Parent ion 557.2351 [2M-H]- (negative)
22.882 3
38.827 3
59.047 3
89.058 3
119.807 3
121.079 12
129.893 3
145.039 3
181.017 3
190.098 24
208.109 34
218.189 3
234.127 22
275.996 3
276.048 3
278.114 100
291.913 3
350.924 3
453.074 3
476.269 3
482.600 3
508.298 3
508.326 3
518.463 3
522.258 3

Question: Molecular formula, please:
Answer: C13H17N3O4
Question: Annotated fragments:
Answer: 278.114 C13H16N3O4-, 208.109 C10H14N3O2-, 190.098 C10H12N3O-, 121.079 C7H9N2-
Question: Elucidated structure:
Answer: n1cncc(C(=O)N2CCOC(C(=O)O)C2)c1C(C)C
Question: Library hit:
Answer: 4-[4-(propan-2-yl)pyrimidine-5-carbonyl]morpholine-2-carboxylic acid
Question: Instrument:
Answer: Bruker timsTOF Pro 2
Question: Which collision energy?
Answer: 60 eV
Question: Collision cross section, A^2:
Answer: 225.6
